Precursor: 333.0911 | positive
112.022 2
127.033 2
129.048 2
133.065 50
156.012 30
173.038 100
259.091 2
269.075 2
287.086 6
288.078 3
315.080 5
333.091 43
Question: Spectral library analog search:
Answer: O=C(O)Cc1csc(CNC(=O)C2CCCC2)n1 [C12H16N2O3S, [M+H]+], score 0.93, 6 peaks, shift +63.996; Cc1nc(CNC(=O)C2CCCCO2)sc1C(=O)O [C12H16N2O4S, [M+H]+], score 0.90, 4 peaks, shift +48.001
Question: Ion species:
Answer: [M+H]+
Question: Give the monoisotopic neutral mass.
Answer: 332.0831
Question: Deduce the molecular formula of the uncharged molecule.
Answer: C16H16N2O4S
Question: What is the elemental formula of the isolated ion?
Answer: C16H17N2O4S+
Question: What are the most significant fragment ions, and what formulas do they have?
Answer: 287.086 C15H15N2O2S+; 156.012 C6H6NO2S+; 133.065 C9H9O+
Question: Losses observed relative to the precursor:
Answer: CH2O2 (formic acid (or H2O + CO)) to 287.086
Question: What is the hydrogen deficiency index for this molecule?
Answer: 10
Question: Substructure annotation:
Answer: carboxylic acid; amide; benzene ring; thiazole
Question: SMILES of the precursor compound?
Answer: O=C(O)Cc1csc(CNC(=O)Cc2ccc3c(c2)CCO3)n1
Question: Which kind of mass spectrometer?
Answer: Bruker timsTOF Pro 2
Question: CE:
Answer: 20 eV
Question: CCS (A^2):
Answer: 180.8
